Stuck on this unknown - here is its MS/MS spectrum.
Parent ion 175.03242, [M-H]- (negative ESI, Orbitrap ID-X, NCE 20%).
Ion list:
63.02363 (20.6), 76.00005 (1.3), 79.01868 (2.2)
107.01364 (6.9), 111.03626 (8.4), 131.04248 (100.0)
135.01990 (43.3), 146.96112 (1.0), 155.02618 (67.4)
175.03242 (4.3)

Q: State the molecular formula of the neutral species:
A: C6H6F2N2O2
Q: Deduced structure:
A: Cc1[nH]nc(C(F)F)c1C(=O)O
